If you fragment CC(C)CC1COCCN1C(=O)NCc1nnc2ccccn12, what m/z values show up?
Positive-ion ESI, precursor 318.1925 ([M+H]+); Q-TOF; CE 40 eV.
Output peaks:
# large [30-100%]
175.062 [C8H7N4O+], 132.056 [C7H6N3+]
# medium [5-30%]
120.056 [C6H6N3+]
# small [0-5%]
144.139 [C8H18NO+]
Collision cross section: 178.9
